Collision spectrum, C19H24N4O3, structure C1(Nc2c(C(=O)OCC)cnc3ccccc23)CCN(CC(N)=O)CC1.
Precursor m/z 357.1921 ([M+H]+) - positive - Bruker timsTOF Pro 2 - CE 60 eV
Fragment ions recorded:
* 68.0491 -> 4
* 81.0577 -> 3
* 82.0654 -> 3
* 84.0807 -> 58
* 87.0553 -> 8
* 94.0657 -> 4
* 96.0812 -> 100
* 124.0764 -> 8
* 128.0499 -> 27
* 171.0556 -> 78
* 174.0549 -> 16
* 189.0661 -> 10
